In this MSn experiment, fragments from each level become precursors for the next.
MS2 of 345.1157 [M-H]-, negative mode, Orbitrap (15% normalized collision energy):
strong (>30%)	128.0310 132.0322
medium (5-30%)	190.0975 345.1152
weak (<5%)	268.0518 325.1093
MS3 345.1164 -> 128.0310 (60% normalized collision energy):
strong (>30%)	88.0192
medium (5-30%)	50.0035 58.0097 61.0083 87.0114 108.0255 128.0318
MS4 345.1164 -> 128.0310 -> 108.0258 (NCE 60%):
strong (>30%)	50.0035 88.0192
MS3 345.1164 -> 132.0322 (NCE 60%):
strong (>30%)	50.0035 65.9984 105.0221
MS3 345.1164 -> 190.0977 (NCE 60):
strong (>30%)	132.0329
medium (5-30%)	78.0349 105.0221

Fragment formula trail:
C17H15F2N4O2- -(C11H11N3O2)-> C6H4F2N- -(FH)-> C6H3FN-
C17H15F2N4O2- -(C10H11F2N2O)-> C7H4N2O-
C17H15F2N4O2- -(C7H3F2NO)-> C10H12N3O-
formula: C17H16F2N4O2
smiles: CN(C)Cc1noc2ccc(NC(=O)Nc3c(F)cccc3F)cc12
